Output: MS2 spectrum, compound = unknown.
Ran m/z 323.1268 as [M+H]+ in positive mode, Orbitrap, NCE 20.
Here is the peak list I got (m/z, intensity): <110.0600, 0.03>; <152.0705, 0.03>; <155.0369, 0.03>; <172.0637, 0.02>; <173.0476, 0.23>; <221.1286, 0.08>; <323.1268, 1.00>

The [M+H]+ assignment implies a neutral mass of 323.1268 - 1.0073 = 322.1195 Da.
Accurate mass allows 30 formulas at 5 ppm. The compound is C15H19ClN4O2 (-0.4 ppm, 8 rings plus double bonds).
Formulas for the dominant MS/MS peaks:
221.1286 C12H17N2O2+, loss of C3H3ClN2
155.0369 C7H8ClN2+, loss of C8H12N2O2
152.0705 C8H10NO2+, loss of C7H10ClN3
110.0600 C6H8NO+, loss of C9H12ClN3O
Possible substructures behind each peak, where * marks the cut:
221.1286 *CC1CN(C(=O)CCc2c(C)noc2C)C1
155.0369 *CC(C*)Cn1cc(Cl)cn1
152.0705 *C(=O)CCc1c(C)noc1C
110.0600 *Cc1c(C)noc1C
Thus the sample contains 1-{3-[(4-chloro-1H-pyrazol-1-yl)methyl]azetidin-1-yl}-3-(3,5-dimethyl-1,2-oxazol-4-yl)propan-1-one (C15H19ClN4O2), drawn as Cc1noc(C)c1CCC(=O)N1CC(Cn2cc(Cl)cn2)C1.
